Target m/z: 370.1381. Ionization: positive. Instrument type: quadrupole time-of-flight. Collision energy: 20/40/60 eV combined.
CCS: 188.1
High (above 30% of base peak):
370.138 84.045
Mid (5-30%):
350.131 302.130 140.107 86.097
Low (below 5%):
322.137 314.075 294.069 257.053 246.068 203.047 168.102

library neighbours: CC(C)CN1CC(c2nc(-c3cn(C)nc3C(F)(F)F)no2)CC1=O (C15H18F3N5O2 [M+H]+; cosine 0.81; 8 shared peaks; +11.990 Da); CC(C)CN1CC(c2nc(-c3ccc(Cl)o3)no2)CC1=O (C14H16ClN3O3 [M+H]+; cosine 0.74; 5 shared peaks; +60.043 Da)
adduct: [M+H]+
neutral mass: 369.1300
formula: C17H18F3N3O3
precursor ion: C17H19F3N3O3+
smiles: CC(C)CN1CC(c2nc(-c3cc(OC(F)F)ccc3F)no2)CC1=O
